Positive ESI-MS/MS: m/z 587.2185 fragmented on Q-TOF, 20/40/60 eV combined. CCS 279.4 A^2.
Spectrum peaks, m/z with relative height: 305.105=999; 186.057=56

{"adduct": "[2M+Na]+", "formula": "C12H18N4O2S", "precursor_ion": "C24H36N8NaO4S2+", "groups": "sulfonamide, pyridine", "smiles": "S(=O)(=O)(CC)NC(c1nnc2ccccn12)C(C)C", "name": "N-(2-methyl-1-{[1,2,4]triazolo[4,3-a]pyridin-3-yl}propyl)ethane-1-sulfonamide"}
